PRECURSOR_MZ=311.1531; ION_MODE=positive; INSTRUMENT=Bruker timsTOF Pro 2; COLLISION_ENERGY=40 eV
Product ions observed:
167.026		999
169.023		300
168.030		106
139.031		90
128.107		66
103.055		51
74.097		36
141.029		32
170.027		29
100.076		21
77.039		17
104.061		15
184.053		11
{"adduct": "[M+H]+", "precursor_ion": "C16H24ClN2O2+", "fragments": "167.026 C9H8ClO+; 139.031 C8H8Cl+; 128.107 C7H14NO+; 103.055 C8H7+; 74.097 C4H12N+", "formula": "C16H23ClN2O2", "rdbe": "6", "smiles": "CCN(CC)C(=O)CCNC(=O)c1cc(C)c(C)cc1Cl"}
